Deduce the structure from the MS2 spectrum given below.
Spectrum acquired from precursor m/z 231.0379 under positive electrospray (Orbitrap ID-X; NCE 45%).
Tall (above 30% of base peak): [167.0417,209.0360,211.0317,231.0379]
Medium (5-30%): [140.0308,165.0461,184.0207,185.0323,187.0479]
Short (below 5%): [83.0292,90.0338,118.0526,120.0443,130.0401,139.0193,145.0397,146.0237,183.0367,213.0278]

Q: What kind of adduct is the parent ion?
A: [M+H]+
Q: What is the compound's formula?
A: C9H5F3N2O2
Q: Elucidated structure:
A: O=C(O)c1ccc2nc(C(F)(F)F)[nH]c2c1
